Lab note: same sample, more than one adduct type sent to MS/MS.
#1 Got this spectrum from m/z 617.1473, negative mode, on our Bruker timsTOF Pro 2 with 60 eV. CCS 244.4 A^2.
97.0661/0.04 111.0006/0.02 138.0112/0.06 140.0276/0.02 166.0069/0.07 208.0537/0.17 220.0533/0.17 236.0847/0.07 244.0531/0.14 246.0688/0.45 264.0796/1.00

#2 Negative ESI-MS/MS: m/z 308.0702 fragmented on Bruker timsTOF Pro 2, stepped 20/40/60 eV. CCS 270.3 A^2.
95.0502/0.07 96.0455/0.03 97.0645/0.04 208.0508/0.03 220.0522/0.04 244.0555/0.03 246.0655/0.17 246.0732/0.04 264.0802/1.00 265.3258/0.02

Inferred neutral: 309.0773 from 617.1473 as [2M-H]-, 309.0775 from 308.0702 as [M-H]-
formula	C15H16ClNO4
fragments	from the [M-H]- precursor, 264.0802 C14H15ClNO2-; 244.0555 C14H11ClNO-; 220.0522 C12H11ClNO-; 97.0645 C6H9O-; 95.0502 C6H7O-
smiles	O=C(O)C(NC(=O)C1CC2CCC1O2)c1ccc(Cl)cc1
